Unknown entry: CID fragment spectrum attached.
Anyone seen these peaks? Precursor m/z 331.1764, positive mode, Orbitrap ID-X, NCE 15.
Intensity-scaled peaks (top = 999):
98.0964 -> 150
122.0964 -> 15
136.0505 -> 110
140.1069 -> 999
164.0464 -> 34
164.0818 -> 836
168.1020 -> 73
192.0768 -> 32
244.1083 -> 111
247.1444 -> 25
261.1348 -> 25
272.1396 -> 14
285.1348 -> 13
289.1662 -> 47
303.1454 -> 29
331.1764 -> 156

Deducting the [M+H]+ adduct from the precursor gives 331.1764 - 1.0073 = 330.1691 Da.
At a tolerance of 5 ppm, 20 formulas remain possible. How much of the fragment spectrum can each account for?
C17H22N4O3 -0.2 ppm, 100%
C10H22N10OS -2.3 ppm, 100%
C12H23ClN8O +2.4 ppm, 100%
Result: C17H22N4O3 (-0.2 ppm, RDBE 9). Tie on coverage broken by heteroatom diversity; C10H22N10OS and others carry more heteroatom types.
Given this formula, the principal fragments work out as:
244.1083 C13H14N3O2+, loss of C4H9NO
164.0818 C8H10N3O+, loss of C9H13NO2
140.1069 C8H14NO+, loss of C9H9N3O2
136.0505 C6H6N3O+, loss of C11H17NO2
98.0964 C6H12N+, loss of C11H11N3O3
Fragmentation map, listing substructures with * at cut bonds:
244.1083 *Oc1ncccc1-c1noc(C(*)C2CCCC2)n1
164.0818 *NC(c1nc(*)no1)C1CCCC1
140.1069 *C(NC(C)=O)C1CCCC1
98.0964 *NC(*)C1CCCC1
All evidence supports C17H22N4O3 with the connectivity CCOc1ncccc1-c1noc(C(NC(C)=O)C2CCCC2)n1.
